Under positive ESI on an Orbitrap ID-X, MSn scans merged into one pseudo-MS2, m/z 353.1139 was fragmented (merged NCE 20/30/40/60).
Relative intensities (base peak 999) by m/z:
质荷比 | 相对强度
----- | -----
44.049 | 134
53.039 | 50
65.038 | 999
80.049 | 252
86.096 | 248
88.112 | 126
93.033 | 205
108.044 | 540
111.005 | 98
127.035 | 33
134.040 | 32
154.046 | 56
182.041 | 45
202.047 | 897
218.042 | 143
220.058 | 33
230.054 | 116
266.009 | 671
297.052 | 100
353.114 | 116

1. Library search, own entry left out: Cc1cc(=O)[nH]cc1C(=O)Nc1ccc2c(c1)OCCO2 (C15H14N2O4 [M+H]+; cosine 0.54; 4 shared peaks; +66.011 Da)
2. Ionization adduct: [M+H]+
3. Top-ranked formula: C14H19F3N2O3S
4. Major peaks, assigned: 266.009 C9H7F3NO3S+; 202.047 C9H7F3NO+; 88.112 C5H14N+; 86.096 C5H12N+; 44.049 C2H6N+
5. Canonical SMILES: O=S(=O)(c1ccc(NC(=O)CC(F)(F)F)cc1)N(C)CCCC
